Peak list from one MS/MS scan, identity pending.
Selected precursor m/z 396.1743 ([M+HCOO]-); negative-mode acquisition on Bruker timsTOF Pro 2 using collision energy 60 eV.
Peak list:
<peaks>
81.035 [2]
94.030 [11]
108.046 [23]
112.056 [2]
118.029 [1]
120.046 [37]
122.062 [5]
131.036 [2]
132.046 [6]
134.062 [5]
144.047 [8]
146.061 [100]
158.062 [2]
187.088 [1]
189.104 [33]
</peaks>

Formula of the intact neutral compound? C18H23F2N3O2. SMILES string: O=C(NC1CCC(F)(F)CC1)N1CC2CC(C1)c1cccc(=O)n1C2.
